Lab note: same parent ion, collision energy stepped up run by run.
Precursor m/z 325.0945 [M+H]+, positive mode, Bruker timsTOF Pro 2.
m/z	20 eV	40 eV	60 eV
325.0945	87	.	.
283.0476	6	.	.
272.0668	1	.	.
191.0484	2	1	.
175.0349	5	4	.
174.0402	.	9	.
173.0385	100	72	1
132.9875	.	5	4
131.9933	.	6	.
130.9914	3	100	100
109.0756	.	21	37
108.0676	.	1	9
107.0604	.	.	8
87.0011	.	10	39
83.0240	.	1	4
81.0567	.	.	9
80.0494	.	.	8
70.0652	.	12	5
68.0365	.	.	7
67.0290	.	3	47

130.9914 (C3H3N2O2S+) becomes the base peak at high energy, while 173.0385 (C6H9N2O2S+) holds that role at low energy.
{"formula": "C11H15F3N4O2S", "smiles": "CC(C)n1cnc(S(=O)(=O)N(CCC#N)CC(F)(F)F)c1"}
